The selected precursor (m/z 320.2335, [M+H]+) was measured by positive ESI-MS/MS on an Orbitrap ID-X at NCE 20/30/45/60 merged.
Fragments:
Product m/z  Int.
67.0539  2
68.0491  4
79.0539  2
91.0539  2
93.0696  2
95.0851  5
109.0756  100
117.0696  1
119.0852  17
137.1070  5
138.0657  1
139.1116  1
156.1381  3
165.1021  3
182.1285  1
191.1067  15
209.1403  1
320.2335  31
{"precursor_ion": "C18H30N3O2+", "fragments": "191.1067 C12H15O2+; 119.0852 C9H11+; 109.0756 C6H9N2+", "formula": "C18H29N3O2", "groups": "amide, pyrazole", "smiles": "Cc1n[nH]c(C)c1CC(C)C(=O)NC1CCCC12CCOCC2"}
